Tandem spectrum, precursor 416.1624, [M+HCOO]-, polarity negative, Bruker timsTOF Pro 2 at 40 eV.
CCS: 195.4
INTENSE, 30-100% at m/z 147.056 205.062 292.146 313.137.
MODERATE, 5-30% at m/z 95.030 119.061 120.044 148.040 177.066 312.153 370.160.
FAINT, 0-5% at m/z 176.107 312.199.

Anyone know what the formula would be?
C20H22FN3O3
In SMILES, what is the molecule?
Fc1cccc(C2CCCN2C(=O)NCc2cccc(OCC(N)=O)c2)c1
What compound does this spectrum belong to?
N-{[3-(carbamoylmethoxy)phenyl]methyl}-2-(3-fluorophenyl)pyrrolidine-1-carboxamide
